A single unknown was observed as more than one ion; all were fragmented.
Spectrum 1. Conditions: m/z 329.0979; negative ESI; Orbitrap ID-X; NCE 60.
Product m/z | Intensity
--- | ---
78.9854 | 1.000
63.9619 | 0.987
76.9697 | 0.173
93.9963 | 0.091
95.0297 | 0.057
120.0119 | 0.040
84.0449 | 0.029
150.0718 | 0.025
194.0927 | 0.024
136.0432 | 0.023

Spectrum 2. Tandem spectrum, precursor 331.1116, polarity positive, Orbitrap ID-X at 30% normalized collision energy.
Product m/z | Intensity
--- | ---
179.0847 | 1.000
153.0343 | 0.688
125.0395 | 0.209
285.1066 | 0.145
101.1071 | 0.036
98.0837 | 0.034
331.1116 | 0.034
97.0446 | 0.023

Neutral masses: 330.1052 from 329.0979 as [M-H]-; 330.1043 from 331.1116 as [M+H]+.
{"formula": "C14H19FN2O4S", "fragments": "from the [M+H]+ precursor, 285.1066 C13H18FN2O2S+, 179.0847 C6H15N2O2S+, 153.0343 C8H6FO2+, 125.0395 C7H6FO+, 101.1071 C5H13N2+", "smiles": "CS(=O)(=O)N1CCCN(C(C(=O)O)c2ccc(F)cc2)CC1"}
